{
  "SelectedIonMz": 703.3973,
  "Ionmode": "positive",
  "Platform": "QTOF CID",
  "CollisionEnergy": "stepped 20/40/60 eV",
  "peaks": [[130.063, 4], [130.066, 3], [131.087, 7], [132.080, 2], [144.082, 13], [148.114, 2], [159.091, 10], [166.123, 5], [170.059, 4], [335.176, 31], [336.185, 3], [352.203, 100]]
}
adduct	[2M+H]+
formula	C21H25N3O2
fragments	352.203 C21H26N3O2+; 335.176 C21H23N2O2+; 144.082 C10H10N+
groups	amide, alcohol, primary amine, benzene ring, indole
smiles	NC(Cc1c[nH]c2ccccc12)C(=O)NCC(CCO)c1ccccc1
